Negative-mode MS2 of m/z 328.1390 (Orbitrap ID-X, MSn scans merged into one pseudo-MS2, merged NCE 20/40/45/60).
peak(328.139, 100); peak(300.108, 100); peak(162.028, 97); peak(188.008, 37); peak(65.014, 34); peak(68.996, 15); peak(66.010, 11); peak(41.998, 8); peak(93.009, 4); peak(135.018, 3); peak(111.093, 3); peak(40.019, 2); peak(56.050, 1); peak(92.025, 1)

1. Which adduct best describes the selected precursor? [M-H]-
2. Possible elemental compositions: C14H18F3N5O (-0.2 ppm), C13H25F2NO4S (-2.9 ppm), C10H25FN5O2PS (+3.7 ppm), C13H22F3NO5 (+3.9 ppm), C11H19N7O5 (+4.6 ppm); 20 CHNOPSFCl formulas within 5 ppm
3. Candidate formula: C14H18F3N5O
4. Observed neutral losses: C2H4 (ethylene) to 300.108
5. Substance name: 4-cyclobutyl-N-[6-(trifluoromethyl)pyrimidin-4-yl]piperazine-1-carboxamide
6. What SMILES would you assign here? O=C(Nc1cc(C(F)(F)F)ncn1)N1CCN(C2CCC2)CC1
